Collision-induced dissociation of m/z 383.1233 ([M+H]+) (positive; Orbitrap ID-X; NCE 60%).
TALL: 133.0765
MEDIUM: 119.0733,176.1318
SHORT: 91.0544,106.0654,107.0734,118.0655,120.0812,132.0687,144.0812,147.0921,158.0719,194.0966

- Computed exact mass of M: 382.1163
- Report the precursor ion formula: C18H21F2N2O3S+
- m/z 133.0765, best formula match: C8H9N2+
- Formula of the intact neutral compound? C18H20F2N2O3S
- What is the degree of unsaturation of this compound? 9
- What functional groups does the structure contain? tertiary amine; aniline nitrogen; sulfonamide; benzene ring
- Tentative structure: CCCN1Cc2cccc(NS(=O)(=O)c3ccccc3OC(F)F)c2C1
